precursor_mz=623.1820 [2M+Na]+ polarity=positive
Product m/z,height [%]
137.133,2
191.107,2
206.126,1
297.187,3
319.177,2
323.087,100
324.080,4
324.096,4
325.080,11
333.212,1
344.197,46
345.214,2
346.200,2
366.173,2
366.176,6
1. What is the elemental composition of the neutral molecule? C13H20N2O2S2
2. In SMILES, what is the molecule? Cc1nc(C(C)(C)C)sc1C(=O)N1CCS(=O)CC1
3. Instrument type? Bruker timsTOF Pro 2
4. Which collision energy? 20/40/60 eV combined
5. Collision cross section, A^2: 251.2
